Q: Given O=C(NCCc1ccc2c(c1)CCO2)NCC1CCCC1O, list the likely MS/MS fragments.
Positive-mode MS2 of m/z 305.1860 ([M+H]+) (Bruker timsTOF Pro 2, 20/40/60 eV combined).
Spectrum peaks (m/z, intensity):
**intense** 287.1762 [C17H23N2O2+] 147.0809 [C10H11O+] 116.1074 [C6H14NO+] 98.0966 [C6H12N+] 81.0699 [C6H9+]
**moderate** 305.1865 [C17H25N2O3+] 164.1078 [C10H14NO+] 119.0858 [C9H11+] 91.0542 [C7H7+] 79.0542 [C6H7+]
